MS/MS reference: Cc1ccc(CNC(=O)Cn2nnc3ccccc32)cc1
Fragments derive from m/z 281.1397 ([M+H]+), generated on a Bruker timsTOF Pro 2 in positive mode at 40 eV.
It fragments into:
77.0387 | 7 / 79.0541 | 6 / 91.0546 | 3 / 93.0701 | 4 / 103.0545 | 5 / 105.0703 | 100 / 120.0561 | 5 / 121.0650 | 5
CCS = 171.5
